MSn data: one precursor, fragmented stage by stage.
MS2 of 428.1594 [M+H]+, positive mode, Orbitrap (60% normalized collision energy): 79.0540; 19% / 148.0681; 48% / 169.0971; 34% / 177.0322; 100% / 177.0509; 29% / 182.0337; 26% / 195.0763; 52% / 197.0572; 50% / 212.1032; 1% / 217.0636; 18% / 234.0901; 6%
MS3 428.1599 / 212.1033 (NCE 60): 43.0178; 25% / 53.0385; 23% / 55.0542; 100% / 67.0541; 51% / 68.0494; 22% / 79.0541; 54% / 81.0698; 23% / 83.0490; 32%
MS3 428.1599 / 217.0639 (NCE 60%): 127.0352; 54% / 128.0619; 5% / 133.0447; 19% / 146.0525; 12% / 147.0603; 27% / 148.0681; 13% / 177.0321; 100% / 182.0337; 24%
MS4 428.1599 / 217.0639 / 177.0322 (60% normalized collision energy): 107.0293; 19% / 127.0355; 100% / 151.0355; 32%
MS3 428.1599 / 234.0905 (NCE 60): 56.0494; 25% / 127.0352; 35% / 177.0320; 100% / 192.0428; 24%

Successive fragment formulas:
C20H22F4N3O3+, minus C11H8F4 gives C9H14N3O3+
C20H22F4N3O3+, minus C9H13N3O3 gives C11H9F4+, minus C3H4 gives C8H5F4+
C20H22F4N3O3+, minus C9H10N2O3 gives C11H12F4N+
Give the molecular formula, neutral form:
C20H21F4N3O3
Write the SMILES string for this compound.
O=C(NCC1(c2cc(F)cc(C(F)(F)F)c2)CC1)Nc1cc(C2CCOCC2)on1
